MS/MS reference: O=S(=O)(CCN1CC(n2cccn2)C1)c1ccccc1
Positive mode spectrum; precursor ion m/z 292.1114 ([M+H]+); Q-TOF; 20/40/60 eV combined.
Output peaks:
over 30%: 224.0741 [C11H14NO2S+] / 292.1120 [C14H18N3O2S+]
5 to 30%: 68.0501 [C4H6N+] / 77.0392 [C6H5+] / 80.0501 [C5H6N+] / 82.0656 [C5H8N+] / 107.0607 [C6H7N2+] / 141.0008 [C6H5O2S+]
up to 5%: 95.0608 [C5H7N2+] / 125.0061 [C6H5OS+] / 150.1029 [C8H12N3+] / 198.0588 [C9H12NO2S+]
CCS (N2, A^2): 168.2
